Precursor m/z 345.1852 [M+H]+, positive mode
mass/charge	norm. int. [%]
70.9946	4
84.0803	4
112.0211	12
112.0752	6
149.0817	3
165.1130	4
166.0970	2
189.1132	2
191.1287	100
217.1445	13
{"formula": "C17H24N6S", "smiles": "s1cc(CN2CCN(c3nccc(N4CCCC4)n3)CC2)nc1C", "instrument": "Orbitrap ID-X", "collision_energy": "NCE 60%"}
